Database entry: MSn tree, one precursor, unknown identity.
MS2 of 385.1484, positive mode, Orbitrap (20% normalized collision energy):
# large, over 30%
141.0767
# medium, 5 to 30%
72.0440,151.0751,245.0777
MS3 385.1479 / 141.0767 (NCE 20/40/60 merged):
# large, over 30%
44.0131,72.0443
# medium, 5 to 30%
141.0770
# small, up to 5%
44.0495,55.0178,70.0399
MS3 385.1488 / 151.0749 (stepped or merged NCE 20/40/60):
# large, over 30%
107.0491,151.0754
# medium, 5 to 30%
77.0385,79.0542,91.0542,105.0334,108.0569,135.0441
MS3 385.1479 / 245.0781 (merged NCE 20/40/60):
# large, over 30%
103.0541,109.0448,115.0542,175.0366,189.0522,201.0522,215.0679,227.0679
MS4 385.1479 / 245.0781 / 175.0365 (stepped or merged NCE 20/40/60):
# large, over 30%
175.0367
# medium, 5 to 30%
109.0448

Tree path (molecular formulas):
C17H20F3N4O3+, minus C12H11F3O2 gives C5H9N4O+
C17H20F3N4O3+, minus C5H8N4O gives C12H12F3O2+, minus C4H6O gives C8H6F3O+
Note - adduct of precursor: [M+H]+
Assigned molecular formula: C17H19F3N4O3
Structure, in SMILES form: O=C(CCn1ccnn1)NC1(c2cccc(OC(F)(F)F)c2)CCOCC1
